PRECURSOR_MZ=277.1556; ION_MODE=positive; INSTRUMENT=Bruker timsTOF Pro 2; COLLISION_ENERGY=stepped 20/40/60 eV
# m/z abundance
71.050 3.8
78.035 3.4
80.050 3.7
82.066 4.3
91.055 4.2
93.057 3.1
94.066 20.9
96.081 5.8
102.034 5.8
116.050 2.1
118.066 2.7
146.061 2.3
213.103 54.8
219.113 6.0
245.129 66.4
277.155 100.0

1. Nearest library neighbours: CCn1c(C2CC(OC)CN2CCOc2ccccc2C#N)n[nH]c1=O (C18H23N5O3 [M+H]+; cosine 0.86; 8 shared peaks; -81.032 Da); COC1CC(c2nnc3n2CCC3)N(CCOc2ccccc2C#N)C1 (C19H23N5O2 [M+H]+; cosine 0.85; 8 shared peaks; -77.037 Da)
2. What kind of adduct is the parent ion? [M+H]+
3. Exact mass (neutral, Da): 276.1474
4. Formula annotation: C15H20N2O3
5. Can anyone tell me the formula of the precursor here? C15H21N2O3+
6. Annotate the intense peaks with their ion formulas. 245.129 C14H17N2O2+; 213.103 C13H13N2O+; 94.066 C6H8N+
7. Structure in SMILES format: COC1CN(CCOc2cccc(C#N)c2)CC1OC
